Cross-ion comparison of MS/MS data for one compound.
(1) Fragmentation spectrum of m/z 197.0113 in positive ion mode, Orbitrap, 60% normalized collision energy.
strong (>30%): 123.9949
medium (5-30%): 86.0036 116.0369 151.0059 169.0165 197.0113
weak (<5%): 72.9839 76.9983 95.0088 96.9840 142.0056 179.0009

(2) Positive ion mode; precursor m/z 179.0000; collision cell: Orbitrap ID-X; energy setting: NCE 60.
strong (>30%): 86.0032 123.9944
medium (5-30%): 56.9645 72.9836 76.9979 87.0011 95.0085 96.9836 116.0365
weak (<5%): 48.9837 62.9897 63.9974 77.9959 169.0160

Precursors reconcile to 196.0040 from 197.0113 as [M+H]+; 196.0033 from 179.0000 as [M+H-H2O]+.
Formula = C8H5ClN2O2
Fragments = from the [M+H-H2O]+ precursor, 116.0365 C7H4N2+
Smiles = O=C(O)c1ncn2cc(Cl)ccc12
